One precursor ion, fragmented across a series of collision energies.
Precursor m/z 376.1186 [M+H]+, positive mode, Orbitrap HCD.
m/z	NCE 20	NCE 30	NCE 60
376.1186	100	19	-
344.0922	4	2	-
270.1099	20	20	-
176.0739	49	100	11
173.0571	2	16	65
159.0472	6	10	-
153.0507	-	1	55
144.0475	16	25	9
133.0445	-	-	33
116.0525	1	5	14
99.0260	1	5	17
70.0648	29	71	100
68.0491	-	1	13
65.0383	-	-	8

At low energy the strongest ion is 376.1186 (C17H21F3NO3S+), but at high energy 70.0648 (C4H8N+) outgrows it.
Assign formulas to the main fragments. 270.1099 C14H15F3NO+; 176.0739 C7H14NO2S+; 173.0571 C9H8F3+; 153.0507 C9H7F2+; 144.0475 C6H10NOS+; 133.0445 C9H6F+; 116.0525 C5H10NS+; 99.0260 C5H7S+. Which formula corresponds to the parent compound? C17H20F3NO3S. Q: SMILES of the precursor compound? COC(=O)CSC1CCN(C(=O)CCc2ccc(C(F)(F)F)cc2)C1.
